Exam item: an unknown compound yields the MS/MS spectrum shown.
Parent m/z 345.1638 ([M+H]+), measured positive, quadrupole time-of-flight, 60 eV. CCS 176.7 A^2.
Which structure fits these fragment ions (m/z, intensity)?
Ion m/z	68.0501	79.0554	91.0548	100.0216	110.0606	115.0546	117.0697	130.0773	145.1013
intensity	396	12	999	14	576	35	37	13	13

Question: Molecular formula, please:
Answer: C19H24N2O2S
Question: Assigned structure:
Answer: Cc1noc(C)c1CSCC(=O)NCC1(c2ccccc2)CCC1
